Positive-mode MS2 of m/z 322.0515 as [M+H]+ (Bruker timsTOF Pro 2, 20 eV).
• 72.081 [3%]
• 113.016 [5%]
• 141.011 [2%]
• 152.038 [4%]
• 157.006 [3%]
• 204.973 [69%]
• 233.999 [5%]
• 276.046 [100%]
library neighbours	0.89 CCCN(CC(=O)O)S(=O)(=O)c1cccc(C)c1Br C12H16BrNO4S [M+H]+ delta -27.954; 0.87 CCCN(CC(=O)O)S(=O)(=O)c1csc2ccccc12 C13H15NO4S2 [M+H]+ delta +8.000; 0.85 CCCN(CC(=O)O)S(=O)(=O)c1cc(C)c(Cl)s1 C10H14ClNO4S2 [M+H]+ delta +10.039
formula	C12H16ClNO5S
fragments	276.046 C11H15ClNO3S+; 233.999 C8H9ClNO3S+; 204.973 C7H6ClO3S+; 152.038 C4H10NO3S+; 113.016 C6H6Cl+
groups	carboxylic acid; methoxy; sulfonamide; benzene ring; aryl chloride
smiles	CCCN(CC(=O)O)S(=O)(=O)c1cc(Cl)ccc1OC
name	2-(N-propyl-5-chloro-2-methoxybenzenesulfonamido)acetic acid
